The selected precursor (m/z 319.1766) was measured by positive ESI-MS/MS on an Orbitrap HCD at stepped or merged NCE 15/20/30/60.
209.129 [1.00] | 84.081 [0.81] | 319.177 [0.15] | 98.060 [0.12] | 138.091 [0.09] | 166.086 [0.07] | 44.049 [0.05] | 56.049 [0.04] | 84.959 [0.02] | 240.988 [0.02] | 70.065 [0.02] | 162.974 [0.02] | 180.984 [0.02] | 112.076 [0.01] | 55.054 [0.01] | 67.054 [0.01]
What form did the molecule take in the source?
[M+H]+
Monoisotopic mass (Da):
318.1692
Formula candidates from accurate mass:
C16H22N4O3 (+0.4 ppm), C16H30O2S2 (+1.9 ppm), C10H23N8O2P (+3.7 ppm), C11H22F4N4O2 (+4.5 ppm); 14 CHNOPSFCl formulas within 5 ppm
So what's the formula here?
C16H22N4O3
Structure, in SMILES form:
Cc1ccc(OC2CCCN(C(=O)C3CC(=O)N(C)C3)C2)nn1
